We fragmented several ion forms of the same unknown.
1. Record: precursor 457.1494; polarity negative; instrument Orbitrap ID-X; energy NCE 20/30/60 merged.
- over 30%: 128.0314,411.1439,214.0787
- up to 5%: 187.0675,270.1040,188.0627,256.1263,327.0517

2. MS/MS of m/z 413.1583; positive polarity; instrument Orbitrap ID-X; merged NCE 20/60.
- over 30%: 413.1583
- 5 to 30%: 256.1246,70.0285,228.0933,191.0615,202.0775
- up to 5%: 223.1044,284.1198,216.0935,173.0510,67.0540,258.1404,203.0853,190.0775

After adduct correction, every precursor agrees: 412.1512 from 457.1494 as [M+HCOO]-, 412.1510 from 413.1583 as [M+H]+.
Which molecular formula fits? C22H19F3N4O
Major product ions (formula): from the [M+HCOO]- precursor, 411.1439 C22H18F3N4O-; 214.0787 C12H9FN3-; 188.0627 C10H7FN3-; 187.0675 C11H8FN2-; 128.0314 C6H4F2N-
What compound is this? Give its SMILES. O=C(Nc1cc(F)cc(F)c1)C1CCCN(c2ccnc(-c3ccc(F)cc3)n2)C1
